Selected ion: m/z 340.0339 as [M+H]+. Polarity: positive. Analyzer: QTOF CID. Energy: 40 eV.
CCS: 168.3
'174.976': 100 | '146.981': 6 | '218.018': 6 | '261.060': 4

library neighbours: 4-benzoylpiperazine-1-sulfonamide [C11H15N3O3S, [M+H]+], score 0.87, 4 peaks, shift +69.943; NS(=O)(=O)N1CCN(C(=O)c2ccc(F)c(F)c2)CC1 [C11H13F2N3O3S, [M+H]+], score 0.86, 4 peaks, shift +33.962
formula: C11H12ClF2N3O3S
fragments: 261.060 C11H12ClF2N2O+; 174.976 C7H2ClF2O+; 146.981 C6H2ClF2+
smiles: NS(=O)(=O)N1CCN(C(=O)c2cc(F)c(Cl)cc2F)CC1
